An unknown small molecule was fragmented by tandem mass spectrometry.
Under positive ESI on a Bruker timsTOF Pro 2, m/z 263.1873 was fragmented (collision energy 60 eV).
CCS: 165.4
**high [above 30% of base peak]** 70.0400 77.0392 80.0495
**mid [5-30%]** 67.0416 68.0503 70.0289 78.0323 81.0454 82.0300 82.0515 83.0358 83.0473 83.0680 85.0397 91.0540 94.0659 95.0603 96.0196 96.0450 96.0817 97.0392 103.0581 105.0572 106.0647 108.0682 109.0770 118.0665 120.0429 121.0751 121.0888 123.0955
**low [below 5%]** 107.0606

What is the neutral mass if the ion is [M+H]+? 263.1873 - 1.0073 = 262.1800 Da.
Exam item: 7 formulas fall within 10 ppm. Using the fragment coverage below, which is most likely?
C11H23FN4O2 -1.8 ppm, 35%
C14H22N4O +2.5 ppm, 91%
C7H19FN10 +8.4 ppm, 61%
The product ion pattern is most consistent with C14H22N4O (mass error +2.5 ppm, RDBE 6).
Assigned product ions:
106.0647 C7H8N+, loss of C7H15N3O
96.0196 C3H2N3O+, loss of C11H21N
80.0495 C5H6N+, loss of C9H17N3O
77.0392 C6H5+, loss of C8H18N4O
70.0400 C2H4N3+, loss of C12H19NO
Proposed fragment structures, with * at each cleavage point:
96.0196 *C(=O)c1cnnn1*
70.0400 *c1cnnn1*
Pretty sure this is CCn1nncc1C(=O)N(CC1CCC1)CC1CC1 - formula checks out as C14H22N4O.
